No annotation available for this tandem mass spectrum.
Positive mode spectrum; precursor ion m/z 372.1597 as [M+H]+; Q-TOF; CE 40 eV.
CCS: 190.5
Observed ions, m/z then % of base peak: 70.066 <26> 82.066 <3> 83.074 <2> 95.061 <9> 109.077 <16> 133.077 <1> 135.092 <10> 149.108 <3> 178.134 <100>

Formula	C19H22ClN5O
Rdbe	11
Groups	tertiary amine; benzene ring; piperidine; pyrazole; aryl chloride
Smiles	C(CN1CCCC(c2ccnn2C)C1)c1nc(-c2cccc(Cl)c2)no1
